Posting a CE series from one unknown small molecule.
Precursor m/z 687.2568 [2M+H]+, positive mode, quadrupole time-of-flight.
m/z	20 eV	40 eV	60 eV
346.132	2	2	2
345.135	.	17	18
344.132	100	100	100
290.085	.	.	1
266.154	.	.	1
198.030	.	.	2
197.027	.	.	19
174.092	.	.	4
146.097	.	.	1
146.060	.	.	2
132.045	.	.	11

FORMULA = C19H21NO3S
SMILES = c1ccc2c(c1)CCCCN2C(=O)c1cc(S(C)(=O)=O)ccc1C
NAME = 1-(5-methanesulfonyl-2-methylbenzoyl)-2,3,4,5-tetrahydro-1H-1-benzazepine
